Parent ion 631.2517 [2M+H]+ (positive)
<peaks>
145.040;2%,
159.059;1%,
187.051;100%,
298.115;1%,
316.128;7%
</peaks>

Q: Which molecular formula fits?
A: C16H17N3O4
Q: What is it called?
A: 1-[3-(5-methyl-1,2,4-oxadiazol-3-yl)benzoyl]piperidine-4-carboxylic acid
Q: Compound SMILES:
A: O=C(c1cccc(-c2noc(C)n2)c1)N1CCC(C(=O)O)CC1
Q: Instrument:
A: Bruker timsTOF Pro 2
Q: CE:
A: 60 eV
Q: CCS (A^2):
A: 240.4
